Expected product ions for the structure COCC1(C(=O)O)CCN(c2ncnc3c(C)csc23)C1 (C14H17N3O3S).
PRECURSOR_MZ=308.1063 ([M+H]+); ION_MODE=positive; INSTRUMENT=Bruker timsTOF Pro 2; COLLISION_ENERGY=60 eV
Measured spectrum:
178.0440 100 C8H8N3S+
151.0326 34 C7H7N2S+
232.0903 28 C12H14N3S+
149.0170 22 C7H5N2S+
166.0436 14 C7H8N3S+
150.0247 14 C7H6N2S+
124.0219 13
204.0600 13 C10H10N3S+
216.0601 10 C11H10N3S+
218.0747 8 C11H12N3S+
189.0475 8 C10H9N2S+
180.0417 7
Collision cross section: 167.6
